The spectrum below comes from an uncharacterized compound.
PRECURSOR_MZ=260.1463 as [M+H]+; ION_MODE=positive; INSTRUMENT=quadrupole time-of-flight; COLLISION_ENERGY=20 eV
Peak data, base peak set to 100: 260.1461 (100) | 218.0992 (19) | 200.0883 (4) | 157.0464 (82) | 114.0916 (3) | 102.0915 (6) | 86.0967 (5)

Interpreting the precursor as [M+H]+ gives M = 260.1463 - 1.0073, i.e. 259.1390 Da.
Of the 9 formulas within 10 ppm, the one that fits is C13H19F2NO2 (+2.5 ppm, RDBE 4).
Assign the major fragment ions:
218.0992 C10H14F2NO2+, loss of propene (C3H6)
200.0883 C10H12F2NO+, loss of C3H8O
157.0464 C8H7F2O+, loss of C5H13NO
102.0915 C5H12NO+, loss of C8H8F2O
86.0967 C5H12N+, loss of C8H8F2O2
Which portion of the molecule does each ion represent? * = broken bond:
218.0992 *N(CCO)Cc1cccc(OC(F)F)c1
157.0464 *Cc1cccc(OC(F)F)c1
102.0915 *N(CCO)C(C)C
Formula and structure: C13H19F2NO2; CC(C)N(CCO)Cc1cccc(OC(F)F)c1
